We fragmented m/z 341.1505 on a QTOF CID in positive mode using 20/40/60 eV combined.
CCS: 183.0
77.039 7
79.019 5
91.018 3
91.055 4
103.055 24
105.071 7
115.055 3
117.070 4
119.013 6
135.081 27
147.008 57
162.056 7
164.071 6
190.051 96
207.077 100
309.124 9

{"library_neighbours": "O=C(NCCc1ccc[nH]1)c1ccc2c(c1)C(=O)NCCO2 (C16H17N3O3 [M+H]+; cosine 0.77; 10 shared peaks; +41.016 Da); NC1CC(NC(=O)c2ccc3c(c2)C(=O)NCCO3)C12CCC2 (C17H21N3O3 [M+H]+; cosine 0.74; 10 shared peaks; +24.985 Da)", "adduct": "[M+H]+", "formula": "C19H20N2O4", "neutral_losses": "CH4O (methanol) to 309.124", "diagnostic_ions": "91.055 = benzyl/tropylium, 77.039 = phenyl", "smiles": "COCC(NC(=O)c1ccc2c(c1)C(=O)NCCO2)c1ccccc1"}
